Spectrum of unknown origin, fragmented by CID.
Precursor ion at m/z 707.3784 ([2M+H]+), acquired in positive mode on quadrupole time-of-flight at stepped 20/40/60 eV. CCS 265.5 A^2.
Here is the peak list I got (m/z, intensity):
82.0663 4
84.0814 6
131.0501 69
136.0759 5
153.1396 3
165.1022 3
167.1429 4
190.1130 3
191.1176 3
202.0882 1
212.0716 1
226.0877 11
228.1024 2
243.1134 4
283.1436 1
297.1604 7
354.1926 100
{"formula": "C19H23N5O2", "smiles": "Cc1c(C(=O)N(C)Cc2cc3ccccc3o2)nnn1C1CCNCC1"}
